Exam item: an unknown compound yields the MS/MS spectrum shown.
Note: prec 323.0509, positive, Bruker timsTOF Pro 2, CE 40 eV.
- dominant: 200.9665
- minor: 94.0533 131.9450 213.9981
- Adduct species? [M+H]+
- Based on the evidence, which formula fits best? C13H15BrN4O
- Propose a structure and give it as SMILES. n1c(C(=O)N(C)c2ccc(C)cn2)c(Br)c(C)n1C
